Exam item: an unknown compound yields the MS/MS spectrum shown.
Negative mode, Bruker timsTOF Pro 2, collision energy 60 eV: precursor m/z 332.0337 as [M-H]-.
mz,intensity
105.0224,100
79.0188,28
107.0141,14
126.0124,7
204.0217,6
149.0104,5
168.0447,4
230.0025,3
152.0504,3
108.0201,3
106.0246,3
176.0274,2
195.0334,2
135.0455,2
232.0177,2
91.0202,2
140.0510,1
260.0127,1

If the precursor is [M-H]-, then M = 332.0337 + 1.0073 = 333.0410 Da.
93 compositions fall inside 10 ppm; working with C16H12ClNO5 (+1.7 ppm; RDBE 11).
Fragment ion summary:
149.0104 C7H3NO3-, loss of C9H8ClO2
126.0124 C6H5ClN-, loss of C10H6O5
107.0141 C6H3O2-, loss of C10H8ClNO3
105.0224 C6H3NO-, loss of C10H8ClO4
79.0188 C5H3O-, loss of C11H8ClNO4
Substructure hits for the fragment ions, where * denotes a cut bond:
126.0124 *Nc1cc(Cl)ccc1*
With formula C16H12ClNO5, the structure that explains the spectrum is O=C(Nc1cc(Cl)ccc1C(=O)O)c1ccc2c(c1)OCCO2.
